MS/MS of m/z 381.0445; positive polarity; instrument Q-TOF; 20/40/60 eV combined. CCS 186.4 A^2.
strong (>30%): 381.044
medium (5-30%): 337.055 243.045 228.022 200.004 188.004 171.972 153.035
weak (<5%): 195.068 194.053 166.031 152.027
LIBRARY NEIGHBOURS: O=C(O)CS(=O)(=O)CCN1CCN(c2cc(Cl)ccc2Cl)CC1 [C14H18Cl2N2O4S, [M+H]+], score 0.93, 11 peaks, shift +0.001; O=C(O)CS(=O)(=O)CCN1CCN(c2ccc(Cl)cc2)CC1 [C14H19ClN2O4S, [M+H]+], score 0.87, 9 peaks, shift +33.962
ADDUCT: [M+H]+
NEUTRAL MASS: 380.0364
FORMULA: C14H18Cl2N2O4S
FRAGMENTS: 200.004 C9H8Cl2N+, 188.004 C8H8Cl2N+, 171.972 C7H4Cl2N+
SMILES: C1CN(c2ccc(Cl)cc2Cl)CCN1CCS(=O)(=O)CC(=O)O
